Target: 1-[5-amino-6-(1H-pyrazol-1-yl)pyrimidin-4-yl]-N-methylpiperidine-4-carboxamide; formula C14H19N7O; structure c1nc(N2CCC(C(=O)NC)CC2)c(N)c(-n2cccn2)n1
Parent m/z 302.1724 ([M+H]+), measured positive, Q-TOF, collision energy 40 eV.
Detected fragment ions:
126.0919 <12> <C7H12NO+>, 136.0622 <17>, 162.0778 <34> <C7H8N5+>, 172.0622 <47> <C8H6N5+>, 174.0779 <13> <C8H8N5+>, 175.0981 <19> <C9H11N4+>, 177.0886 <13> <C7H9N6+>, 187.0731 <64> <C8H7N6+>, 189.0889 <100> <C8H9N6+>, 200.0924 <12> <C10H10N5+>, 201.0843 <22>, 216.1242 <17> <C11H14N5+>, 218.1041 <18> <C10H12N5O+>, 226.1085 <15> <C12H12N5+>, 243.1359 <77> <C12H15N6+>, 253.1200 <17> <C13H13N6+>, 254.1047 <16> <C13H12N5O+>, 271.1309 <33> <C13H15N6O+>
